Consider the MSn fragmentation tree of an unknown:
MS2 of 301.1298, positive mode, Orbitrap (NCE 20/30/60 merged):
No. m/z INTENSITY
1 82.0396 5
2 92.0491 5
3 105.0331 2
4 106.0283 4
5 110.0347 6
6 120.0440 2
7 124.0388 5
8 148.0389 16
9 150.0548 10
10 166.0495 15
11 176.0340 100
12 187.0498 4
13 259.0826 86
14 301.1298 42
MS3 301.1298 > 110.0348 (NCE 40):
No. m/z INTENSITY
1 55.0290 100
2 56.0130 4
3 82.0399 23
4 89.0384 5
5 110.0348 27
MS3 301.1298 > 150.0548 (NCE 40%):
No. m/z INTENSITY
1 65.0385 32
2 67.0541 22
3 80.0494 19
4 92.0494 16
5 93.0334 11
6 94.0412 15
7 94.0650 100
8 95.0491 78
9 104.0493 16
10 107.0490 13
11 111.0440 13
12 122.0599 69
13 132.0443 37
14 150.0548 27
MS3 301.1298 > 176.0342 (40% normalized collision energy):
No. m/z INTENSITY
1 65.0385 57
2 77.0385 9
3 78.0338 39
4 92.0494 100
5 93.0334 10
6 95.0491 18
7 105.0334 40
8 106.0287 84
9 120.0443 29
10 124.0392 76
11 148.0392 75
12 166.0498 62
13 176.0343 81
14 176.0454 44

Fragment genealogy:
C15H17N4O3+ -(C11H13NO2)-> C4H4N3O+
C15H17N4O3+ -(C7H9N3O)-> C8H8NO2+
C15H17N4O3+ -(C6H11N3)-> C9H6NO3+
{"adduct": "[M+H]+", "formula": "C15H16N4O3", "smiles": "CC(C)n1cc(NC(=O)c2ccc3c(c2)NC(=O)CO3)cn1"}
